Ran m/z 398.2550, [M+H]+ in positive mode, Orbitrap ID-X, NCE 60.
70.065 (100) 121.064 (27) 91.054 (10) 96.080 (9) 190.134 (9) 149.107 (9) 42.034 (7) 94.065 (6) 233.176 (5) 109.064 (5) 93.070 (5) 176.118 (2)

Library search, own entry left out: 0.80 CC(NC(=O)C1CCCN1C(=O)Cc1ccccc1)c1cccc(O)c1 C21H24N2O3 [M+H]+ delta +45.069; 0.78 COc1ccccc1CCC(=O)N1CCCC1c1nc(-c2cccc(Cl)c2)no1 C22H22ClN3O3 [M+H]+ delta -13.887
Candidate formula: C22H31N5O2
Peak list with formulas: 190.134 C11H16N3+, 149.107 C9H13N2+, 121.064 C8H9O+, 96.080 C6H10N+, 94.065 C6H8N+, 91.054 C7H7+, 70.065 C4H8N+, 42.034 C2H4N+
What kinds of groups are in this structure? amide, methoxy, secondary amine, tertiary amine, benzene ring, piperidine, imidazole
SMILES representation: COc1ccccc1CNC(=O)CN1CCC(c2nc(C)n3c2CNCC3)CC1
